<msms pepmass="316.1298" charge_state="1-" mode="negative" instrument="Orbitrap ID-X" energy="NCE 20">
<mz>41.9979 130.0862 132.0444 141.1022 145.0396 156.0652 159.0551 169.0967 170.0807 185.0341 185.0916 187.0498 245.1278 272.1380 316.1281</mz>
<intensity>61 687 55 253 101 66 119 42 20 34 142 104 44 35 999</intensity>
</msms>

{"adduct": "[M-H]-", "precursor_ion": "C16H18N3O4-", "formula": "C16H19N3O4", "groups": "carboxylic acid; amide; benzene ring", "smiles": "c1ccc2cnn(CC(=O)NC(CC(C)C)C(=O)O)c(=O)c2c1"}
